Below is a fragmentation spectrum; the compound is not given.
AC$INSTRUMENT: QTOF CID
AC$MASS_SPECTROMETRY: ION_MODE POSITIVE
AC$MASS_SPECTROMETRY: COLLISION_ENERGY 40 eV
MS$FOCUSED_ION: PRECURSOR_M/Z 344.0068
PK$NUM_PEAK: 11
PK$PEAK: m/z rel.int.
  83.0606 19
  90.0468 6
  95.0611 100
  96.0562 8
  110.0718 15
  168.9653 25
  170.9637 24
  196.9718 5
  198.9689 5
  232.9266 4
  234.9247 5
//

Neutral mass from [M+H]+: 344.0068 - 1.0073 = 342.9995 Da.
Elemental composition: C12H14BrN3O2S, +1.5 ppm, RDBE 7.
Diagnostic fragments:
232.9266 C7H6BrO2S+, loss of C5H9N3
168.9653 C7H6Br+, loss of C5H9N3O2S
110.0718 C5H8N3+, loss of C7H7BrO2S
96.0562 C4H6N3+, loss of C8H9BrO2S
95.0611 C5H7N2+, loss of C7H8BrNO2S
90.0468 C7H6+, loss of C5H9BrN3O2S
83.0606 C4H7N2+, loss of C8H8BrNO2S
These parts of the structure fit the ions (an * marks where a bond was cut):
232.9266 *S(=O)(=O)c1cc(C)ccc1Br
168.9653 *c1cc(C)ccc1Br
110.0718 *NCc1cnn(C)c1
96.0562 *NCc1cnn(*)c1
We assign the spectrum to 2-bromo-5-methyl-N-[(1-methyl-1H-pyrazol-4-yl)methyl]benzene-1-sulfonamide, formula C12H14BrN3O2S, SMILES Cc1ccc(Br)c(S(=O)(=O)NCc2cnn(C)c2)c1.
